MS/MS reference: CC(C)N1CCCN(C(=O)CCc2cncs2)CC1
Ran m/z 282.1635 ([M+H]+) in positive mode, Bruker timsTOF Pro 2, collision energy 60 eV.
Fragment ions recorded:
70.995; 6 | 72.081; 2 | 85.010; 10 | 86.005; 7 | 98.006; 100 | 112.021; 17 | 140.017; 24
